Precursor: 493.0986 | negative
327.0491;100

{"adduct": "[M+HCOO]-", "formula": "C21H20O11", "precursor_ion": "C22H21O13-", "smiles": "O1C(CO)C(O)C(O)C(O)C1c1c(O)cc(O)c2c(=O)cc(-c3ccc(O)c(O)c3)oc12", "name": "Orientin", "reported_from": "Passiflora incarnata, Vitex polygama, Trollius chinensis, Retama sphaerocarpa, among others", "instrument": "Orbitrap ID-X", "collision_energy": "merged NCE 20/30/60"}
